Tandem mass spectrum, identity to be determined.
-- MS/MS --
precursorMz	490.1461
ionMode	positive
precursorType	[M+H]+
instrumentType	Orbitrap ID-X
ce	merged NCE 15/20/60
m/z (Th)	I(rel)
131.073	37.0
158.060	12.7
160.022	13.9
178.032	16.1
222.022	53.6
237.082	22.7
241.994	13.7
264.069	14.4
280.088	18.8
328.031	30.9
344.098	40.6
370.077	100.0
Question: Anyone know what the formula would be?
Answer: C23H27N3O5S2
Question: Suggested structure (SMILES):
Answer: CCCS(=O)(=O)c1c(S(=O)(=O)CCC)c2c(C)cccn2c1C(=O)NN=Cc1ccccc1
